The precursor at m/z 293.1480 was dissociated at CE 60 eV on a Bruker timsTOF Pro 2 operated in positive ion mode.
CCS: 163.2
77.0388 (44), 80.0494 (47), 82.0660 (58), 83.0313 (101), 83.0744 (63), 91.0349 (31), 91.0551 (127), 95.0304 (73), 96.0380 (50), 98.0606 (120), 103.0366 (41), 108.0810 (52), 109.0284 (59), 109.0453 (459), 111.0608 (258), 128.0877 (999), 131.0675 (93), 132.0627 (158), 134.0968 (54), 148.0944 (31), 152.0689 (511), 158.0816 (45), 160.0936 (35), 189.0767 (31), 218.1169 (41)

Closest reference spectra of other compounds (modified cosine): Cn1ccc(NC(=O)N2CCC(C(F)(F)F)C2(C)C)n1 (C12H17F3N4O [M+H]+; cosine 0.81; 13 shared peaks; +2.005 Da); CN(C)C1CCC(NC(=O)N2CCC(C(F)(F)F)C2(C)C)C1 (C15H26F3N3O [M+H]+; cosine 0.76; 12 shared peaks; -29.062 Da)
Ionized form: [M+H]+
Composition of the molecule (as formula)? C13H19F3N2O2
Parent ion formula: C13H20F3N2O2+
Which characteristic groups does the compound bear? amide; lactam; pyrrolidine; trifluoromethyl
Molecular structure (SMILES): CC1(C)C(C(F)(F)F)CCN1C(=O)C1CCC(=O)NC1
